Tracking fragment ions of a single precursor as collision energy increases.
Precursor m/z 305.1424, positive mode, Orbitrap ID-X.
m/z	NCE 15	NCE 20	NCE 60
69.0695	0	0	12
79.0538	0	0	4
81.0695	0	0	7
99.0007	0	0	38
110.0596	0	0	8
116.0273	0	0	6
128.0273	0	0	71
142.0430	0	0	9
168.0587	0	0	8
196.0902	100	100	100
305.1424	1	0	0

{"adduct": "[M+H]+", "fragments": "196.0902 C9H14N3S+, 128.0273 C4H6N3S+, 99.0007 C3H3N2S+, 69.0695 C5H9+", "formula": "C15H20N4OS", "smiles": "Cc1cc(OCC2CCN(c3nnc(C)s3)CC2)ccn1"}
